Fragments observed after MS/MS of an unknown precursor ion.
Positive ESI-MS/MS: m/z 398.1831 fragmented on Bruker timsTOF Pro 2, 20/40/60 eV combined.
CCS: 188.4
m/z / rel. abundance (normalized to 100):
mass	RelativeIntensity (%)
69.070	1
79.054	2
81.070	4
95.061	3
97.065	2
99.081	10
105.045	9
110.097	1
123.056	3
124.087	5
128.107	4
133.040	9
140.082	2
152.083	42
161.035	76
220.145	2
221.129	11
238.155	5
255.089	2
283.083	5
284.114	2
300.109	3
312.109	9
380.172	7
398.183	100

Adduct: [M+H]+
Formula: C20H23N5O4
Groups: lactam; benzene ring; imidazole
Smiles: O=C1CCC(c2noc(-c3cccc4[nH]c(=O)[nH]c34)n2)CN1CC1CCOCC1
